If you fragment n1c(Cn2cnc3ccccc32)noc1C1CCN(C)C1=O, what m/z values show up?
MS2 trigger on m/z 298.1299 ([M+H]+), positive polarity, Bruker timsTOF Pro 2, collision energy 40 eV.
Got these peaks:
over 30%	131.0610 [C8H7N2+]
5 to 30%	104.0500, 173.0833 [C9H9N4+], 146.0720, 158.0719, 199.0624 [C10H7N4O+], 119.0610 [C7H7N2+]
up to 5%	98.0604 [C5H8NO+], 298.1314 [C15H16N5O2+], 174.0668, 118.0532 [C7H6N2+], 77.0388 [C6H5+], 156.0567, 144.0561
